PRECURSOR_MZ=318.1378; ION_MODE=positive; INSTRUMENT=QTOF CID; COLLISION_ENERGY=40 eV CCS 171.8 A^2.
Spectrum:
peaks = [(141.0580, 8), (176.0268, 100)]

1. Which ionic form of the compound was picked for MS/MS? [M+H]+
2. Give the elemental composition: C17H20ClN3O
3. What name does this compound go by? 1-[(5-chloroquinolin-8-yl)methyl]-N,N-dimethylpyrrolidine-3-carboxamide
4. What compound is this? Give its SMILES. C1C(C(=O)N(C)C)CCN1Cc1ccc(Cl)c2cccnc12
